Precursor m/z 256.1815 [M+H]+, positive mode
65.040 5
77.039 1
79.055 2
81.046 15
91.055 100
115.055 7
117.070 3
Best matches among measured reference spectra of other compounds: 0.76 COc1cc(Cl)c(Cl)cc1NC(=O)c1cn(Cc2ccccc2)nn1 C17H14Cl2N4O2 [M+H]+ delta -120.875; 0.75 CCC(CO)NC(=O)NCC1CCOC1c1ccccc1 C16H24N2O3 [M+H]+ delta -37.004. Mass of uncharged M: 255.1735. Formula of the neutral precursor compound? C16H21N3. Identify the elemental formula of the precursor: C16H22N3+. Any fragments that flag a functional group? 91.055 = benzyl/tropylium. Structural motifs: secondary amine, benzene ring, imidazole. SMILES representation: c1ccc(C(CC2CCC2)NCc2ncc[nH]2)cc1. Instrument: Bruker timsTOF Pro 2. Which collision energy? 60 eV. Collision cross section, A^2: 164.1.
